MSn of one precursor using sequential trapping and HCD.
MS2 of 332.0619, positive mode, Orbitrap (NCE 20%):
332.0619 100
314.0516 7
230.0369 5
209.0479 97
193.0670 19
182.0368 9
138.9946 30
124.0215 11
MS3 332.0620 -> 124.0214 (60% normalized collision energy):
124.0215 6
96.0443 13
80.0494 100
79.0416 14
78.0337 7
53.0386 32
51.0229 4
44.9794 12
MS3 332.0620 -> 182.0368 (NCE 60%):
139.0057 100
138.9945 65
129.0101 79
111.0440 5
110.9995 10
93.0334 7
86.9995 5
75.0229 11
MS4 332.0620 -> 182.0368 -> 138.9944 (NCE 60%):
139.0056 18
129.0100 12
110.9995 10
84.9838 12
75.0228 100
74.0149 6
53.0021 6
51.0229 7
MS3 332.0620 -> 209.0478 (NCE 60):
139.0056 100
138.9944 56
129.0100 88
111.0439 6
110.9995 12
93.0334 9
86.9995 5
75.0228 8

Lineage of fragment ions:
C16H15ClN3OS+ -(C10H9ClN2O)-> C6H6NS+
C16H15ClN3OS+ -(C7H6N2S)-> C9H9ClNO+ -(C2H5N)-> C7H4ClO+
C16H15ClN3OS+ -(C6H5NS)-> C10H10ClN2O+
{"adduct": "[M+H]+", "formula": "C16H14ClN3OS", "smiles": "O=C(c1cccc(Cl)c1)N1CCN=C1SCc1cccnc1"}
